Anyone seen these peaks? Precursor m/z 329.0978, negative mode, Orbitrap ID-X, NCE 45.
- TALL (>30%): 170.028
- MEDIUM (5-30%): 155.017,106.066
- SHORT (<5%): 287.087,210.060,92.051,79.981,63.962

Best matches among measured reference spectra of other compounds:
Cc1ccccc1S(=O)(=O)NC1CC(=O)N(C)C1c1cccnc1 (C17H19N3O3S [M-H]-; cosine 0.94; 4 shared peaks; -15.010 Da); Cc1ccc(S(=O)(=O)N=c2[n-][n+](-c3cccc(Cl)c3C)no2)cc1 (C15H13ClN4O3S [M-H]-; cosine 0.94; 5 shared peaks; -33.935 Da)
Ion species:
[M-H]-
Elemental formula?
C17H18N2O3S
Annotate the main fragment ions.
170.028 C7H8NO2S-, 155.017 C7H7O2S-, 106.066 C7H8N-
What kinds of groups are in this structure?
lactam, sulfonamide, benzene ring
Propose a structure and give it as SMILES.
Cc1ccc(S(=O)(=O)NC2CC(=O)N(c3ccccc3)C2)cc1
